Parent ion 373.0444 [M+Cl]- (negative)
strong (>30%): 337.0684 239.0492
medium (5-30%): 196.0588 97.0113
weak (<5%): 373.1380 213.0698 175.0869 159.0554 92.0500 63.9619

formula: C15H18N2O3S2
precursor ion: C15H18ClN2O3S2-
fragments: 337.0684 C15H17N2O3S2-, 239.0492 C10H11N2O3S-, 213.0698 C9H13N2O2S-, 97.0113 C5H5S-
rdbe: 8
smiles: CC(C)NS(=O)(=O)c1ccc(NC(=O)Cc2cccs2)cc1
instrument: Orbitrap ID-X, MSn scans merged into one pseudo-MS2
collision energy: merged NCE 15/20/40/60
